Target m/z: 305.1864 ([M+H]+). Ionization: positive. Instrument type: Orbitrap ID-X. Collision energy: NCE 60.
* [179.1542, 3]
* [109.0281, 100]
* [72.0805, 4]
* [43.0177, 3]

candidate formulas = C10H24N8OS (-0.8 ppm), C17H24N2O3 (+1.4 ppm), C16H29ClO3 (-4.6 ppm); 8 CHNOPSFCl formulas within 5 ppm
formula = C17H24N2O3
fragments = 109.0281 C6H5O2+; 72.0805 C4H10N+; 43.0177 C2H3O+
smiles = Cc1occc1C(=O)N1CCC(CC(=O)N2CCCC2)CC1
